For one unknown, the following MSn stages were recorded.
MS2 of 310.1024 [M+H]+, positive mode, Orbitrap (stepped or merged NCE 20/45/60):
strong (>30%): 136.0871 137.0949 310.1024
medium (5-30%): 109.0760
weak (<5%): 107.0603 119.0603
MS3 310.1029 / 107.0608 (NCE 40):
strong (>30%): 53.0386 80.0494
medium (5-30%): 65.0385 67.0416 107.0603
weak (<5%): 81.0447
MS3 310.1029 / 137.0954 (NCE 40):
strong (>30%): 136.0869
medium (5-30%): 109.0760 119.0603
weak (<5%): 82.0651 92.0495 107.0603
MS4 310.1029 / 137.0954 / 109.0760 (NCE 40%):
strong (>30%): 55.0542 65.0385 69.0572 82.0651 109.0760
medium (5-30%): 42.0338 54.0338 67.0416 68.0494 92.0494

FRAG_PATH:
C14H17FN3O2S+, minus C8H10FNO2S gives C6H7N2+
- Which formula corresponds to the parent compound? C14H16FN3O2S
- Molecular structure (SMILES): Cc1ccc(S(=O)(=O)Nc2c3c(nn2C)CCC3)c(F)c1
